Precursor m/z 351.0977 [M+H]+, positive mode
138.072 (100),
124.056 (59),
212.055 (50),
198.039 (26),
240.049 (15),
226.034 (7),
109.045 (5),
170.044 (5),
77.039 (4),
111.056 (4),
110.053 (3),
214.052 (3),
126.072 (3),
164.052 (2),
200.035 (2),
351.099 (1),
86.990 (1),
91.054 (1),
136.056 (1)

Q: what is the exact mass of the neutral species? 350.0901
Molecular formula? C17H16F2N2O2S
Molecular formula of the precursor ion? C17H17F2N2O2S+
Key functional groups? amide, thioether, benzene ring, aryl fluoride
Structure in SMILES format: Cc1ccc(NC(=O)CSCC(=O)Nc2ccccc2F)cc1F
Compound: N-(3-fluoro-4-methylphenyl)-2-({[(2-fluorophenyl)carbamoyl]methyl}sulfanyl)acetamide
Which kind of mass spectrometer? Bruker timsTOF Pro 2
Energy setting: stepped 20/40/60 eV
Collision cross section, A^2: 184.8
